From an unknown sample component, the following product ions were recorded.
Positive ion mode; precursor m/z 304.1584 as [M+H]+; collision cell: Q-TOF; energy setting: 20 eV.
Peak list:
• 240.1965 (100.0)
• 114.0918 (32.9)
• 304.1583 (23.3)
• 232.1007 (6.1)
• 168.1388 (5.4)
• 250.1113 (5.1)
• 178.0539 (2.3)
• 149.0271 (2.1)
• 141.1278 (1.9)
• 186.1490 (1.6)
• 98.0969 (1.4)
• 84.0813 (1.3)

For [M+H]+ the neutral molecule weighs 304.1584 - 1.0073 = 303.1511.
Only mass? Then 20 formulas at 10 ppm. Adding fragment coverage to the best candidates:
C12H19F2N5O2 +1.5 ppm, 38%
C14H25NO4S +2.3 ppm, 100%
C15H18FN5O +5.2 ppm, 37%
C14H22FNO5 +9.6 ppm, 28%
Of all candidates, C14H25NO4S explains the product ions best (+2.3 ppm, RDBE 3).
With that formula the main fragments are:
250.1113 C10H20NO4S+, loss of C4H6
232.1007 C10H18NO3S+, loss of C4H8O
114.0918 C6H12NO+, loss of C8H14O3S
Compound: 3-(cyclopropylmethoxy)-1-[(oxolan-3-yl)methanesulfonyl]piperidine. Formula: C14H25NO4S. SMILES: O=S(=O)(CC1CCOC1)N1CCCC(OCC2CC2)C1.
